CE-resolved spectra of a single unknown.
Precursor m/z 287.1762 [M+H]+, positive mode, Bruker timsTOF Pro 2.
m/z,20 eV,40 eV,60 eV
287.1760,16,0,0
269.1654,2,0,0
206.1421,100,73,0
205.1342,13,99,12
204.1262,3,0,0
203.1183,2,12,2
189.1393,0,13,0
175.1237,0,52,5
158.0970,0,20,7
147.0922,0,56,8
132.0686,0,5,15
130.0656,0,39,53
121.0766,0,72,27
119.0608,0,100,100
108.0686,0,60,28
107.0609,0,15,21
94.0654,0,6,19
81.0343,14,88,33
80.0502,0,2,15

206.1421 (C12H18N2O+) is most intense at low collision energy but is overtaken by 119.0608 (C7H7N2+) at high collision energy.
{"formula": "C17H22N2O2", "smiles": "OCC1CCN(c2ccccc2NCc2ccco2)CC1"}
